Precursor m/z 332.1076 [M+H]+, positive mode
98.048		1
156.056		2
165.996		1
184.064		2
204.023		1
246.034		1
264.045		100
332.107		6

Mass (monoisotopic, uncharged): 331.0991. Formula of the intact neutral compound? C16H17N3O3S. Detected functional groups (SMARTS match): nitrile; sulfonamide; benzene ring. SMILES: Cc1cc(N(CC2CCC2)S(=O)(=O)c2cccc(C#N)c2)no1. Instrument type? Bruker timsTOF Pro 2. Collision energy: 20 eV.
